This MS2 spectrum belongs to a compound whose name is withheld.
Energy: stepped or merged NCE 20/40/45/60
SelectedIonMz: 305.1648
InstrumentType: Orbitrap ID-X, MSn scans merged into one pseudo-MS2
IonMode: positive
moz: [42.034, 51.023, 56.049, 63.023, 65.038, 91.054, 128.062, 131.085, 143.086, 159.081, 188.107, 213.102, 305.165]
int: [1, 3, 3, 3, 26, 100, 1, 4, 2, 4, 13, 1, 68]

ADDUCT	[M+H]+
PRECURSOR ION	C20H21N2O+
FORMULA	C20H20N2O
RDBE	12
GROUPS	tertiary amine, nitrile, benzene ring, piperidine
SMILES	N#CC1OC2(CCN(Cc3ccccc3)CC2)c2ccccc21
